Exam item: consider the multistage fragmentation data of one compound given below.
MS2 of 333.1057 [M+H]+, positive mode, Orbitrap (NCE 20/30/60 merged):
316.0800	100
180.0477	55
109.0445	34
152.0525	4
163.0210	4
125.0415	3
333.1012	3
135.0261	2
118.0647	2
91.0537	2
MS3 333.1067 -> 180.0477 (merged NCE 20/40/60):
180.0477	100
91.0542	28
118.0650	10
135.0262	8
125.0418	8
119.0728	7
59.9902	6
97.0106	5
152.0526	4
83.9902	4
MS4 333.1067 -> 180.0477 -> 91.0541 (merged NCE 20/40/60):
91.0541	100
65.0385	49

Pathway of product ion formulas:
C17H18FN2O2S+ -(C8H8FNO)-> C9H10NOS+ -(C2H3NOS)-> C7H7+
Determine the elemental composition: C17H17FN2O2S. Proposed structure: c1cc(F)ccc1CC(=O)Nc1sc2c(c1C(N)=O)CCCC2. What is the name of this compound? 2-{[(4-fluorophenyl)acetyl]amino}-4,5,6,7-tetrahydro-1-benzothiophene-3-carboxamide.
